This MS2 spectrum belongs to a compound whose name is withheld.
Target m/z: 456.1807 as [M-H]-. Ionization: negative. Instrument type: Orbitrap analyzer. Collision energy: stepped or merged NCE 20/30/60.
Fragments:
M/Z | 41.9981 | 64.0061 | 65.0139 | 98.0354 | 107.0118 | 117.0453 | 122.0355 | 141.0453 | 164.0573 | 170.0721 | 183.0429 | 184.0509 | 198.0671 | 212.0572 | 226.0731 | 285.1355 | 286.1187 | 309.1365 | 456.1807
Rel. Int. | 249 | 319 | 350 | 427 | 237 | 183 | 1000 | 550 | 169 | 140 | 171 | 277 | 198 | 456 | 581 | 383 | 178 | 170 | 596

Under [M-H]-, neutral M equals 456.1807 + 1.0073 = 457.1880 Da.
The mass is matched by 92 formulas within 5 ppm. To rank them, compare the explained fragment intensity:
C22H28N5O4P +0.2 ppm, 100%
C23H28ClN5O3 -0.2 ppm, 100%
C24H23N7O3 +3.8 ppm, 100%
Equal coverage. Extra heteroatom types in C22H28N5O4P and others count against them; C24H23N7O3 stands (+3.8 ppm, RDBE 17).
Candidate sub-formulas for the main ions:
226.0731 C11H8N5O-, loss of C13H14N2O2
212.0572 C10H6N5O-, loss of C14H16N2O2
141.0453 C9H5N2-, loss of C15H17N5O3
41.9981 CNO-, loss of C23H22N6O2; cyanate
Parts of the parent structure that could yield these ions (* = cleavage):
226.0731 *Cn1cnc2c(nnn2-c2ccccc2)c1=O
212.0572 *n1cnc2c(nnn2-c2ccccc2)c1=O
Identified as O=C(Cn1cnc2c(nnn2-c2ccccc2)c1=O)NCc1ccccc1CN1CCCC1=O (molecular formula C24H23N7O3).
